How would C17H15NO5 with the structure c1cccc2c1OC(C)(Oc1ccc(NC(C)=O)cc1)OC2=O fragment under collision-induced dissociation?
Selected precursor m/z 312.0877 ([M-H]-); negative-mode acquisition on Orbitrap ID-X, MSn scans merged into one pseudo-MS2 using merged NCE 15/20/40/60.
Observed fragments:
m/e;int;Annotation
41.9983;0.04;CNO-
78.0348;0.20;C5H4N-
93.0345;0.02;C6H5O-
106.0298;0.22;C6H4NO-
107.0376;0.27;C6H5NO-
134.0246;1.00;C7H4NO2-
149.0481;0.60;C8H7NO2-
150.0559;0.04;C8H8NO2-
192.0663;0.85;C10H10NO3-
210.0556;0.03;C13H8NO2-
227.0582;0.13;C13H9NO3-
228.0661;0.03;C13H10NO3-
270.0763;0.36;C15H12NO4-
